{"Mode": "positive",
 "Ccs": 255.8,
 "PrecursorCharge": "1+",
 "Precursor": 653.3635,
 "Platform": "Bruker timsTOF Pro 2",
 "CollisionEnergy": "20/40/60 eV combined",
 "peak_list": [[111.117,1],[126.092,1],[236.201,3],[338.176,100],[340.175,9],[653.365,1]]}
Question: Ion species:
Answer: [2M+Na]+
Question: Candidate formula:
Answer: C16H29NO3S
Question: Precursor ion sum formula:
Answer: C32H58N2NaO6S2+
Question: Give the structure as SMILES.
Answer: CN(C(=O)CC1(CS(C)(=O)=O)CC1)C1CCCCCCC1
